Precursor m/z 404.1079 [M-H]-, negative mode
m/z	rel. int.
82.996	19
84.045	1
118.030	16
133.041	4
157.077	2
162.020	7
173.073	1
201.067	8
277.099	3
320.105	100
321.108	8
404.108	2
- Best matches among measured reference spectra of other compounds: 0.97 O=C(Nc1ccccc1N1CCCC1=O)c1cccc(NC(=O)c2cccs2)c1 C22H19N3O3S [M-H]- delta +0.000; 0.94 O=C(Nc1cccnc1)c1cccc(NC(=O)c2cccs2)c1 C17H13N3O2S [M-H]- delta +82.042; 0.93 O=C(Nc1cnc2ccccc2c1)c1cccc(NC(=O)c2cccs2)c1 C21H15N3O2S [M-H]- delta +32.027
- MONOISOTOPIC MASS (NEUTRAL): 405.1147
- Chemical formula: C22H19N3O3S
- Can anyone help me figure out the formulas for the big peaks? 320.105 C18H14N3O3-; 201.067 C11H9N2O2-; 133.041 C7H5N2O-; 118.030 C7H4NO-; 82.996 C4H3S-
- Rings/DBs: 15
- Give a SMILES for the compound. O=C(Nc1ccccc1N1CCCC1=O)c1ccc(NC(=O)c2cccs2)cc1
- Instrument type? Bruker timsTOF Pro 2
- CE: 40 eV
- CCS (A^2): 205.8
